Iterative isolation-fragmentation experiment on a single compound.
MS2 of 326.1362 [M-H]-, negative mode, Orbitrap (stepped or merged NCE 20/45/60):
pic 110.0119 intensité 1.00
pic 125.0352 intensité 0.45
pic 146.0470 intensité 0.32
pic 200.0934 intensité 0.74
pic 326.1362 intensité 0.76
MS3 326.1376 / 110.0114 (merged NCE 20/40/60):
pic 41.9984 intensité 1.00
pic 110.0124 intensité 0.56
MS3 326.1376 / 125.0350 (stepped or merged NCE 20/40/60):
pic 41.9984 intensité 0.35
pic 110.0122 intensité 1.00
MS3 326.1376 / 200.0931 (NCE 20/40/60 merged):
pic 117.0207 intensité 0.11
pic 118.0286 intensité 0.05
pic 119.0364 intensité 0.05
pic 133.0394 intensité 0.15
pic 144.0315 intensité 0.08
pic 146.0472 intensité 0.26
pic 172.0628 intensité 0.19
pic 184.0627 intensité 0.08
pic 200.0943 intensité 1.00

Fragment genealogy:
C15H16N7O2-, minus C10H11N5 gives C5H5N2O2-
C15H16N7O2-, minus C5H6N2O2 gives C10H10N5-
Best-fit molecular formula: C15H17N7O2
Molecular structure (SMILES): COc1cnc(OC2CCN(c3ncnc4nc[nH]c34)CC2)nc1
